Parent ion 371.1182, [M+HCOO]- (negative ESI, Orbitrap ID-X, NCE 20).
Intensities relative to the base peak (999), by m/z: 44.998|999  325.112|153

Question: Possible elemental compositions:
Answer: C17H18N4OS (-0.4 ppm), C13H21ClF2N2O3 (-2.7 ppm), C16H22O5S (+3.7 ppm), C15H25Cl2FO2 (-4.8 ppm); 27 CHNOPSFCl formulas within 5 ppm
Question: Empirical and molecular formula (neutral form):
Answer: C17H18N4OS
Question: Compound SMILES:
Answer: N#Cc1cccnc1N1CCC(CNC(=O)c2cccs2)CC1
